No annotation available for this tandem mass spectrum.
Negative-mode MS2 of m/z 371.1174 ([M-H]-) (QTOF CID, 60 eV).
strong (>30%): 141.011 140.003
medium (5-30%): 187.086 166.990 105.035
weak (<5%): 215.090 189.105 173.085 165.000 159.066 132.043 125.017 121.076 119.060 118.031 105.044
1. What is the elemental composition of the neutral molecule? C20H21ClN2O3
2. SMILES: COc1ccc(Cl)cc1CC(=O)NCc1cccc(NC(=O)C2CC2)c1
3. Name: N-(3-{[2-(5-chloro-2-methoxyphenyl)acetamido]methyl}phenyl)cyclopropanecarboxamide
